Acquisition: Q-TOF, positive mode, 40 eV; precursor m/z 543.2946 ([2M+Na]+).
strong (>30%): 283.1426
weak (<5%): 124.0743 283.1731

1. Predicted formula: C15H20N2O2
2. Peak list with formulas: 283.1426 C15H20N2NaO2+
3. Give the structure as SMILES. O=C(NC1CC1c1ccccc1)N(CCO)C1CC1
